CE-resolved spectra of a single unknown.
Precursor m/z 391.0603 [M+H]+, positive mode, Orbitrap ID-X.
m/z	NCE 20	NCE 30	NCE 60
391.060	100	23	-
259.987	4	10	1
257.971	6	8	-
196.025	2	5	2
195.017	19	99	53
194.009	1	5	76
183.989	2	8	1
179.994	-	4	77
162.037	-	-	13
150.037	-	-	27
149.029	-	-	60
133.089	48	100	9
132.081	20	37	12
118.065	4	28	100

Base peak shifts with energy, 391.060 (C18H19N2O2S3+) first, then 118.065 (C8H8N+) at the top of the ramp.
Question: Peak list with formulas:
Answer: 259.987 C9H10NO2S3+, 195.017 C9H9NS2+, 194.009 C9H8NS2+, 179.994 C8H6NS2+, 150.037 C8H8NS+, 149.029 C8H7NS+, 133.089 C9H11N+, 132.081 C9H10N+
Question: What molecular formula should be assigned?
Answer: C18H18N2O2S3
Question: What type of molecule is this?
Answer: Organoheterocyclic compounds / Indoles and derivatives
Question: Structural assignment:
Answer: Cc1csc(-c2cc(S(=O)(=O)N3c4ccccc4CC3C)c(C)s2)n1
